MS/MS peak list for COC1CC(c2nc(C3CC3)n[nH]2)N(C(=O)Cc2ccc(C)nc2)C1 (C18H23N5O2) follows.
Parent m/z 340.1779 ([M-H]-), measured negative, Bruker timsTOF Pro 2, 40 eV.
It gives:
mass/charge | Intensity | Ion
133.0528 | 2 | C6H5N4-
148.0864 | 4 | C8H10N3-
173.0823 | 13 | C9H9N4-
175.0988 | 41 | C9H11N4-
207.1248 | 100 | C10H15N4O-
